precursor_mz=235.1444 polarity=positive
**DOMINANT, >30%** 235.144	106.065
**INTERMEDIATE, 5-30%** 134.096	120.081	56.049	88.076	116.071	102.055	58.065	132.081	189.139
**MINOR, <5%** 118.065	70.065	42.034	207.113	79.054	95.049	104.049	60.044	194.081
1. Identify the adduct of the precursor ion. [M+H]+
2. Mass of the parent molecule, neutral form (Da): 234.1368
3. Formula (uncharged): C13H18N2O2
4. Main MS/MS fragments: 134.096 C9H12N+, 120.081 C8H10N+, 116.071 C5H10NO2+, 106.065 C7H8N+, 102.055 C4H8NO2+, 88.076 C4H10NO+, 58.065 C3H8N+, 56.049 C3H6N+
5. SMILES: O=C(O)CN1CCCN(c2ccccc2)CC1
6. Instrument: Orbitrap ID-X
7. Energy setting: NCE 20/30/45/60 merged
